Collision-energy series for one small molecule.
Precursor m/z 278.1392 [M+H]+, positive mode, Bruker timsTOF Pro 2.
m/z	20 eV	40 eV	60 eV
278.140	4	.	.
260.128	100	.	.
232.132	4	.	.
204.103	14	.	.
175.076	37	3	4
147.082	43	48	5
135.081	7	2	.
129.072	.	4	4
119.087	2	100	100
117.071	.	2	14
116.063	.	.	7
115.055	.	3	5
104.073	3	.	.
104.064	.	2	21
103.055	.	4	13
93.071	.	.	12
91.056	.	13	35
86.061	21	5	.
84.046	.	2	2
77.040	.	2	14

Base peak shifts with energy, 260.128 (C15H18NO3+) first, then 119.087 (C9H11+) at the top of the ramp.
- Assign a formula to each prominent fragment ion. 260.128 C15H18NO3+; 204.103 C12H14NO2+; 175.076 C11H11O2+; 147.082 C10H11O+; 119.087 C9H11+; 117.071 C9H9+; 104.064 C8H8+; 103.055 C8H7+
- Anyone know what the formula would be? C15H19NO4
- Structural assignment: Cc1cc2c(cc1C)OC(C(=O)NCC(C)C(=O)O)C2
